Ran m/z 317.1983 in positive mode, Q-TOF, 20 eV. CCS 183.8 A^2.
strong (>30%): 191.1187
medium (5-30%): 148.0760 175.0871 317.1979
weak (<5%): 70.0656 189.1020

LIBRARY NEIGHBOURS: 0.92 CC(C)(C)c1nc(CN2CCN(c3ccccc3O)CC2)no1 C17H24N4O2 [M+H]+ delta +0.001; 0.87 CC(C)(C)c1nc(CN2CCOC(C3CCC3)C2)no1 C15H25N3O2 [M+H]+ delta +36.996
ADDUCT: [M+H]+
FORMULA: C17H24N4O2
SMILES: CC(C)Cc1nc(CN2CCN(c3ccc(O)cc3)CC2)no1
